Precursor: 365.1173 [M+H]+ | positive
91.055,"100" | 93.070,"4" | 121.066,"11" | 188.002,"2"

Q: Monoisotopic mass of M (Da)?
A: 364.1093
Q: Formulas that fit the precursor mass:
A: C25H16O3 (+0.2 ppm), C17H20N2O5S (+2.0 ppm), C10H18ClFN10S (-2.5 ppm), C17H17FN2O6 (+8.1 ppm); 124 CHNOPSFCl formulas within 10 ppm
Q: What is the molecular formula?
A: C17H20N2O5S
Q: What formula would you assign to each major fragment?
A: 121.066 C8H9O+, 93.070 C7H9+, 91.055 C7H7+
Q: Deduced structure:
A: CNS(=O)(=O)c1cc(C(=O)N(Cc2ccccc2OC)C2CC2)co1
Q: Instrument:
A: Bruker timsTOF Pro 2
Q: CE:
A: 60 eV
Q: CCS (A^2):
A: 185.3
